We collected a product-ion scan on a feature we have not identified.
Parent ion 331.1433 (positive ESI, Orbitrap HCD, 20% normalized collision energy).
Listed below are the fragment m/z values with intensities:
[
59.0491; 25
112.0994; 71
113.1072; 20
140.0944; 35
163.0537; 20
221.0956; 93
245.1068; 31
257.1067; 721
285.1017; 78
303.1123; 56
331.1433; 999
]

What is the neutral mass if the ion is [M+H]+? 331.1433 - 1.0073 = 330.1360 Da.
Entry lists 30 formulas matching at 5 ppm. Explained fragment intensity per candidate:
C13H22N4O4S -0.5 ppm, 100%
C11H16F2N8O2 -1.2 ppm, 100%
C13H19F5N2O2 -2.0 ppm, 100%
Fragments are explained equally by C13H22N4O4S and C11H16F2N8O2; identified formula C13H22N4O4S (-0.5 ppm, RDBE 5).
Product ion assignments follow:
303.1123 C11H19N4O4S+, loss of ethylene (C2H4)
285.1017 C11H17N4O3S+, loss of ethanol (C2H6O)
257.1067 C10H17N4O2S+, loss of C3H6O2
221.0956 C8H17N2O3S+, loss of C5H6N2O
112.0994 C6H12N2+, loss of C7H11N2O4S
Structural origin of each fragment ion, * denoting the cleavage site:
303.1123 *OCC(=O)N1CCCN(S(=O)(=O)c2cnn(C)c2)CC1
285.1017 *CC(=O)N1CCCN(S(=O)(=O)c2cnn(C)c2)CC1
Taken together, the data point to CCOCC(=O)N1CCCN(S(=O)(=O)c2cnn(C)c2)CC1 (C13H22N4O4S).
